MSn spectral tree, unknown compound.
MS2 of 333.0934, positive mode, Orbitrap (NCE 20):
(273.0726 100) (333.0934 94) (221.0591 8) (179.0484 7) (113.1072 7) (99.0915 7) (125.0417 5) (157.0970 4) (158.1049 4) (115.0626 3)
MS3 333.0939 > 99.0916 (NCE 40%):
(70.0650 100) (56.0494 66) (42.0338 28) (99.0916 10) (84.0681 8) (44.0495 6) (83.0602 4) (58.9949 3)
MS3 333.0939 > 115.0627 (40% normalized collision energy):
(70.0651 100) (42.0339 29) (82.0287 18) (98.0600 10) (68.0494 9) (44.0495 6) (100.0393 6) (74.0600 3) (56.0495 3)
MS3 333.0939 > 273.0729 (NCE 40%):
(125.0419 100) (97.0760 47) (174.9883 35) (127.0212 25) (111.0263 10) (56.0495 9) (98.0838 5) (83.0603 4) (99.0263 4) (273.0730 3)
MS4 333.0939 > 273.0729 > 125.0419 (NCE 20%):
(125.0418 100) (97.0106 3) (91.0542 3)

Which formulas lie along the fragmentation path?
C13H21N2O4S2+ -(C8H10O4S2)-> C5H11N2+
C13H21N2O4S2+ -(C8H12NO2S2)-> C5H9NO2+
C13H21N2O4S2+ -(C2H4O2)-> C11H17N2O2S2+
1. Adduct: [M+H]+
2. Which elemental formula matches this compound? C13H20N2O4S2
3. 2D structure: Cc1cc(C)c(S(=O)(=O)N2CCN(CCC(=O)O)CC2)s1
